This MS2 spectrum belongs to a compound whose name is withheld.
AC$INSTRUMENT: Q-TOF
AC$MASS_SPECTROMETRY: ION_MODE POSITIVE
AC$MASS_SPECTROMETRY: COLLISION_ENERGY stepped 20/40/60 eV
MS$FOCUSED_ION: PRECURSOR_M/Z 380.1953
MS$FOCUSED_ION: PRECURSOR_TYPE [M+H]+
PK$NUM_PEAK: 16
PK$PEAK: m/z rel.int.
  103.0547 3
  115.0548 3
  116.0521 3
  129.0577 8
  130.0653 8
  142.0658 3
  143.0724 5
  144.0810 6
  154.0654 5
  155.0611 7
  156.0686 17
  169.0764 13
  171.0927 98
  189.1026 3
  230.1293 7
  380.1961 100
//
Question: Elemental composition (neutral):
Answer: C20H24F3N3O
Question: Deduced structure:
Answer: CN(C)c1cc(C(=O)N(C)C2CCCCC2C(F)(F)F)nc2ccccc12
